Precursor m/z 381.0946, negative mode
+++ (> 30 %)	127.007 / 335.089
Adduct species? [M+HCOO]-
Possible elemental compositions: C13H16ClF3N4O (-0.2 ppm), C16H12N6O3 (-2.1 ppm), C13H18F2N2O4S (+2.6 ppm); 48 CHNOPSFCl formulas within 5 ppm
Elemental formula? C13H16ClF3N4O
Exercise: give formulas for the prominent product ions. 335.089 C13H15ClF3N4O-; 127.007 C5H4ClN2-
How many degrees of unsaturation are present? 6
Annotated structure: O=C(NCC1CCN(CC(F)(F)F)C1)Nc1cncc(Cl)c1
MS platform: Orbitrap ID-X
CE: NCE 20%
